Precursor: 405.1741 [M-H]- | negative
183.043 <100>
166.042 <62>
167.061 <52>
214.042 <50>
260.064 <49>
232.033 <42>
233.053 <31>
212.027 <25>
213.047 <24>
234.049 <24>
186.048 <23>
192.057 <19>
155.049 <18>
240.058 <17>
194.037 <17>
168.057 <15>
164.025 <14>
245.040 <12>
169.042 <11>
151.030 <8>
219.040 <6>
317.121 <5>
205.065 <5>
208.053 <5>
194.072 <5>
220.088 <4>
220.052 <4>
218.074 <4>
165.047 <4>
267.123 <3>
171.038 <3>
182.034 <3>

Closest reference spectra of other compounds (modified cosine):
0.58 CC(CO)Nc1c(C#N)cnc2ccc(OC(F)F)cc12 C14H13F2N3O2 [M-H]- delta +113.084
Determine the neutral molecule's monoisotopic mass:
406.1816
Formula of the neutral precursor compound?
C20H24F2N4O3
Fragment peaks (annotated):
260.064 C13H8F2N3O-; 234.049 C11H6F2N3O-; 233.053 C12H7F2N2O-; 232.033 C11H4F2N3O-; 214.042 C11H5FN3O-; 213.047 C12H6FN2O-; 212.027 C11H3FN3O-; 186.048 C10H5FN3-
Detected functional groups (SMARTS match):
alcohol; methoxy; tertiary amine; nitrile; benzene ring; pyridine; piperidine
Can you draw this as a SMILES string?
COCC(O)CN1CCC(Nc2c(C#N)cnc3ccc(OC(F)F)cc23)CC1
Name:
6-(difluoromethoxy)-4-{[1-(2-hydroxy-3-methoxypropyl)piperidin-4-yl]amino}quinoline-3-carbonitrile
Instrument:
Bruker timsTOF Pro 2
CE:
60 eV
CCS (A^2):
202.5
